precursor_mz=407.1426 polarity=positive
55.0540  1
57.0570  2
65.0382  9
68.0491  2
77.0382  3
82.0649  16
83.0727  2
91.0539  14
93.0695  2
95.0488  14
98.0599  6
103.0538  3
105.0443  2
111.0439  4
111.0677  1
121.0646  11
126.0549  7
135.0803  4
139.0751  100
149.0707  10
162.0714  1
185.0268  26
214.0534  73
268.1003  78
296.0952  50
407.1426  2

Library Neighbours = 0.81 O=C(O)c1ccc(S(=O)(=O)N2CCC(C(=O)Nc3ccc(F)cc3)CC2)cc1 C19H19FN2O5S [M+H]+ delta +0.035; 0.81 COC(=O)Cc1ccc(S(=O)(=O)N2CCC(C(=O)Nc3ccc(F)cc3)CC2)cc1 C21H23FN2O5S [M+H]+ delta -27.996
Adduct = [M+H]+
Candidate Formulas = C15H23F5N2O3S (+0.9 ppm), C20H23FN2O4S (-2.3 ppm), C16H26ClF3O6 (-4.1 ppm), C10H18F4N8O5 (+4.2 ppm), C13H29ClFN4O3PS (-4.3 ppm); 88 CHNOPSFCl formulas within 5 ppm
Formula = C20H23FN2O4S
Fragments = 296.0952 C14H18NO4S+, 268.1003 C13H18NO3S+, 214.0534 C9H12NO3S+, 185.0268 C8H9O3S+, 82.0649 C5H8N+
Groups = amide; sulfonamide; benzene ring; piperidine; aryl fluoride
Smiles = c1c(OCC)cccc1S(=O)(=O)N1CCC(C(=O)Nc2ccc(F)cc2)CC1
Instrument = Orbitrap ID-X
Collision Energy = NCE 20/30/60 merged
